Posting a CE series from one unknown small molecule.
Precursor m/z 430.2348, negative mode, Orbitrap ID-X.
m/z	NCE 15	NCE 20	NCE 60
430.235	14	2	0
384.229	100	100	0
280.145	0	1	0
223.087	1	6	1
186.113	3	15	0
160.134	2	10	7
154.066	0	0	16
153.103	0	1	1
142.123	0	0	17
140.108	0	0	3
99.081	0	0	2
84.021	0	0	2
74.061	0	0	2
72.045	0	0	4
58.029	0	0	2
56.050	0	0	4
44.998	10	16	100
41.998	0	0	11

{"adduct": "[M+HCOO]-", "fragments": "384.229 C22H30N3O3-; 186.113 C9H16NO3-; 160.134 C8H18NO2-; 154.066 C11H8N-; 142.123 C8H16NO-; 41.998 CNO-", "formula": "C22H31N3O3", "smiles": "CC(NC(=O)NC(CO)CC(O)C(C)(C)C)c1ccc(-c2ccncc2)cc1"}
